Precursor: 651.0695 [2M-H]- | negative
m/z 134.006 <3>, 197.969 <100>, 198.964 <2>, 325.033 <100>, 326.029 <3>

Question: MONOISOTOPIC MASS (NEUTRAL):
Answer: 326.0395
Question: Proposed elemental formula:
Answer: C13H14N2O4S2
Question: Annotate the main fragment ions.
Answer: 197.969 C7H4NO2S2-; 134.006 C7H4NS-
Question: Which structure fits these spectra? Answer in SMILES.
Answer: CC1CCC(C(=O)O)N1S(=O)(=O)c1cnc2ccsc2c1
Question: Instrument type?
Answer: Bruker timsTOF Pro 2
Question: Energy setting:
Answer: 40 eV
Question: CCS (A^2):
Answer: 228.7
